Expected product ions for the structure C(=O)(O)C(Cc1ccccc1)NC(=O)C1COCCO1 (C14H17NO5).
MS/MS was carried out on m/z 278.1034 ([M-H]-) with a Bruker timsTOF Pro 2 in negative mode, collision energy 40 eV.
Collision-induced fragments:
86.025 / 23 (C3H4NO2-)
91.056 / 100 (C7H7-)
103.055 / 55 (C8H7-)
116.050 / 35 (C8H6N-)
118.066 / 23 (C8H8N-)
130.051 / 16 (C5H8NO3-)
145.066 / 14 (C10H9O-)
147.046 / 37 (C9H7O2-)
164.071 / 20 (C9H10NO2-)
172.076 / 13 (C11H10NO-)
190.087 / 28 (C11H12NO2-)
232.096 / 5 (C13H14NO3-)
CCS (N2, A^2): 166.5
